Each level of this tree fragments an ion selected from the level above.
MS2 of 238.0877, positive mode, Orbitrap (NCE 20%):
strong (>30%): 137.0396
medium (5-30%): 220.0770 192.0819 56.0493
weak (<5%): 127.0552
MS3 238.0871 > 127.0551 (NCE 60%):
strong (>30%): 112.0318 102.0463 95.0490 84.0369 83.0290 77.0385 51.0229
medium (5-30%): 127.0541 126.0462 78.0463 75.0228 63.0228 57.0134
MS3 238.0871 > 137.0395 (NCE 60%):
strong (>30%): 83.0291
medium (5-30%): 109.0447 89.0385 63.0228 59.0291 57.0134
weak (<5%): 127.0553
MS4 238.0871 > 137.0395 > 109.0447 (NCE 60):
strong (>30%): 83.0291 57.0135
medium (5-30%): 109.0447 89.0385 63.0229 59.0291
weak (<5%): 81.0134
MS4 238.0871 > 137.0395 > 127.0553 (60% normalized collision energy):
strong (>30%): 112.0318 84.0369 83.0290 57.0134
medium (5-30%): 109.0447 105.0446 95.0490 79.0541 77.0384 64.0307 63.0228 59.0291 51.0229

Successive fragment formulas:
C12H13FNO3+ -(C4H7NO2)-> C8H6FO+ -(CO)-> C7H6F+
Question: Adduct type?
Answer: [M+H]+
Question: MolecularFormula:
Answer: C12H12FNO3
Question: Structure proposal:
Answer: Cc1cc(F)cc(C(=O)NC2(C(=O)O)CC2)c1
